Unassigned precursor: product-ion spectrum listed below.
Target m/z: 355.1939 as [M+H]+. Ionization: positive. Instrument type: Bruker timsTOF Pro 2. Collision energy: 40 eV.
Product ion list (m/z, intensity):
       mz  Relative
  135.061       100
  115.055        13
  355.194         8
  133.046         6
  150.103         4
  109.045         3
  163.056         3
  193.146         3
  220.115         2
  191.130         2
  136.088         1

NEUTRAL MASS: 354.1856
PRECURSOR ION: C20H24FN4O+
FRAGMENTS: 135.061 C9H8F+, 133.046 C9H6F+, 109.045 C7H6F+
DIAGNOSTIC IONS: 109.045 = fluorobenzyl
FORMULA: C20H23FN4O
RDBE: 11
GROUPS: amide; aniline nitrogen; benzene ring; aryl fluoride
SMILES: O=C(N1CCCN(c2ccc(C)nn2)CC1)C1(c2cccc(F)c2)CC1
